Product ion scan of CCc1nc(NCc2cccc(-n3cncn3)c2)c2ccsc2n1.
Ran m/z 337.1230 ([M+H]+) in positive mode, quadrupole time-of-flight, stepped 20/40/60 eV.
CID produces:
> 30 %: 158.0717 [C9H8N3+]	337.1236 [C17H17N6S+] | 5–30 %: 77.0385 [C6H5+]	104.0498 [C7H6N+]	131.0608	89.0386 [C7H5+]	249.1346	310.1129
Collision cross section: 184.1
